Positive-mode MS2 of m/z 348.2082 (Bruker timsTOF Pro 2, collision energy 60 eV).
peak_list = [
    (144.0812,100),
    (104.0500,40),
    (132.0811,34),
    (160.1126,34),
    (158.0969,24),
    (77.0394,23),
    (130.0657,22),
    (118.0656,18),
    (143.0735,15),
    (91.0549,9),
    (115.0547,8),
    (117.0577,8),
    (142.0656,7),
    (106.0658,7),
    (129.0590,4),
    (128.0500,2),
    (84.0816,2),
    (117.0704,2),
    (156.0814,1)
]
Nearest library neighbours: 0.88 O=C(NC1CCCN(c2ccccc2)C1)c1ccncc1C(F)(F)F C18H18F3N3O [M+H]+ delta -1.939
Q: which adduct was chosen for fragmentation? [M+H]+
MolecularFormula: C22H25N3O
Write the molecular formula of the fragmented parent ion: C22H26N3O+
Proposed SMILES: Cc1cccc2c(CC(=O)NC3CCCN(c4ccccc4)C3)c[nH]c12
